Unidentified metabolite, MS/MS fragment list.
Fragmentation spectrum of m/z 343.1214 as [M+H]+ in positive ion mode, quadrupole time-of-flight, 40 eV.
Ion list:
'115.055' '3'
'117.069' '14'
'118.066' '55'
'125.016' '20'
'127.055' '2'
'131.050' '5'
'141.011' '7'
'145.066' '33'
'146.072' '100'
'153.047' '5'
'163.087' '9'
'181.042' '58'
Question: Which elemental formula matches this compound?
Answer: C19H19ClN2O2
Question: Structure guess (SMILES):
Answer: O=C(NC1CCCOc2c(Cl)cccc21)C1CCc2cccnc21
Question: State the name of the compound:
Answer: N-(9-chloro-2,3,4,5-tetrahydro-1-benzoxepin-5-yl)-5H,6H,7H-cyclopenta[b]pyridine-7-carboxamide
